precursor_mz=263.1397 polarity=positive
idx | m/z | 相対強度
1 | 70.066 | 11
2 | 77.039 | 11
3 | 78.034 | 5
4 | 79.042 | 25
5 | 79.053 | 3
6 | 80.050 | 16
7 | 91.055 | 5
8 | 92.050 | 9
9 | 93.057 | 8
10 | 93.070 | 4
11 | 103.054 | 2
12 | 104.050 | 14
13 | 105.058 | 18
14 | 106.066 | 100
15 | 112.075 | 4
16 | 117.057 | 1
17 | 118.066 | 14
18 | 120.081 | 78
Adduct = [M+H]+
Neutral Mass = 262.1317
Candidate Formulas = C7H18N8OS (0.0 ppm), C14H18N2O3 (+2.6 ppm), C13H23ClO3 (-4.4 ppm), C8H19N6O2P (+6.5 ppm); 13 CHNOPSFCl formulas within 10 ppm
Formula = C14H18N2O3
Fragments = 120.081 C8H10N+; 106.066 C7H8N+; 105.058 C7H7N+; 80.050 C5H6N+; 79.042 C5H5N+
Smiles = CC(CC(=O)N1CCCC1C(=O)O)c1ccncc1
Instrument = Bruker timsTOF Pro 2
Collision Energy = 60 eV
Ccs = 159.3
